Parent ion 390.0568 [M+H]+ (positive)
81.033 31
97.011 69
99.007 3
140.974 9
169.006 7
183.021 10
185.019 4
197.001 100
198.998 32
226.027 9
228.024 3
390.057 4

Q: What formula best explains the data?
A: C19H16ClNO4S
Q: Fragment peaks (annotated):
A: 197.001 C9H6ClO3+, 97.011 C5H5S+, 81.033 C5H5O+
Q: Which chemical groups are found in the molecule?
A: amide, benzene ring, furan, thiophene, aryl chloride
Q: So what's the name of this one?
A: 8-chloro-N-[(furan-2-yl)methyl]-N-[(thiophen-2-yl)methyl]-2,3-dihydro-1,4-benzodioxine-6-carboxamide
Q: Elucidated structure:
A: O=C(c1cc(Cl)c2c(c1)OCCO2)N(Cc1ccco1)Cc1cccs1
Q: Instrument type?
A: Bruker timsTOF Pro 2
Q: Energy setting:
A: stepped 20/40/60 eV
Q: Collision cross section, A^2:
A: 187.6
